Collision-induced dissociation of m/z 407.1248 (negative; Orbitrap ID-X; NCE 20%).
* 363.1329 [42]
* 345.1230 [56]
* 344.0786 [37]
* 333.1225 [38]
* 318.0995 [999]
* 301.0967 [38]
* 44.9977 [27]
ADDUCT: [M-H]-
CANDIDATE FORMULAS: C22H20N2O6 (-0.1 ppm), C15H26ClFN6S2 (-3.0 ppm), C16H31Cl2FO4S (+4.1 ppm), C15H31ClFO5PS (+4.5 ppm), C20H25ClF4S (+4.7 ppm); 94 CHNOPSFCl formulas within 5 ppm
FORMULA: C22H20N2O6
FRAGMENTS: 345.1230 C21H17N2O3-; 344.0786 C20H12N2O4-
SMILES: OC1(CC)C(=O)OCc2c1cc1n(c2=O)C(OCCO)c2cc3ccccc3nc2-1
